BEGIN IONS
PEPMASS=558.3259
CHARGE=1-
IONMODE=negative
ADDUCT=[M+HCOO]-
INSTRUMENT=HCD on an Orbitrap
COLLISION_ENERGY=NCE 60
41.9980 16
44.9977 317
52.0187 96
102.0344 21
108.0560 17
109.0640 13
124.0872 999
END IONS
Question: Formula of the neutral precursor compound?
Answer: C29H41F2N5O
Question: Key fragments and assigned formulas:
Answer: 52.0187 C3H2N-
Question: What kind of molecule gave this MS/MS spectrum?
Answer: Tropane alkaloids
Question: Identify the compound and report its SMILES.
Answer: Cc1nnc(C(C)C)n1C1CC2CCC(C1)N2CCC(NC(=O)C1CCC(F)(F)CC1)c1ccccc1
Question: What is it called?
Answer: Maraviroc
